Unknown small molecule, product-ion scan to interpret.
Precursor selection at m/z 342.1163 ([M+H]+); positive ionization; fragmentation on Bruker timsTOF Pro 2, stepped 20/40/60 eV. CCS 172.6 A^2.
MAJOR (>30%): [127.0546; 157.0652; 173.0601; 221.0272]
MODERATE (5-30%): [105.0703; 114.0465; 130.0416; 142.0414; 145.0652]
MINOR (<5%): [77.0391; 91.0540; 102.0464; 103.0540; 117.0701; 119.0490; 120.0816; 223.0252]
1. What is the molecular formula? C19H19NO3S
2. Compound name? 4-methoxy-N-(2-phenylethyl)naphthalene-1-sulfonamide
3. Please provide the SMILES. COc1ccc(S(=O)(=O)NCCc2ccccc2)c2ccccc12
